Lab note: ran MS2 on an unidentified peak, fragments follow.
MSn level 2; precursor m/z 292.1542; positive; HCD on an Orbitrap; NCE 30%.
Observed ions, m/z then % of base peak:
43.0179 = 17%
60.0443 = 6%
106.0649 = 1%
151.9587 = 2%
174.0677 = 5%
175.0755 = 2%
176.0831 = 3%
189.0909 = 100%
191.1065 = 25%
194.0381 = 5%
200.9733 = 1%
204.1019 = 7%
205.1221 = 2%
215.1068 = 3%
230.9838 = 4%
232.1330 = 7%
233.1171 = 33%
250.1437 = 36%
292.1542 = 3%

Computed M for [M+H]+: 292.1542 - 1.0073 = 291.1469
With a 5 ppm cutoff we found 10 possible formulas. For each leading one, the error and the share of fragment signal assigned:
C14H23F2NOS +0.3 ppm, 36%
C16H21NO4 -0.5 ppm, 95%
C11H22ClN5O2 +2.5 ppm, 44%
C10H22N5O3P +3.1 ppm, 95%
C9H18FN7O3 +4.8 ppm, 93%
Rather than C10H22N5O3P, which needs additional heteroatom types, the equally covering C16H21NO4 is selected (-0.5 ppm, RDBE 7).
Can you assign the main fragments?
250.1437 C14H20NO3+, loss of ketene (C2H2O)
233.1171 C14H17O3+, loss of C2H5NO
191.1065 C12H15O2+, loss of C4H7NO2
189.0909 C12H13O2+, loss of C4H9NO2
43.0179 C2H3O+, loss of C14H19NO3
Substructure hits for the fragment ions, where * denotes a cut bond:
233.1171 *C1(C(C)=O)CCc2c(OC)ccc(OC)c2C1
191.1065 *C1(*)CCc2c(OC)ccc(OC)c2C1
189.0909 *C1(*)CCc2c(OC)ccc(OC)c2C1
It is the C16H21NO4 compound drawn as COc1ccc(OC)c2c1CCC(NC(C)=O)(C(C)=O)C2.
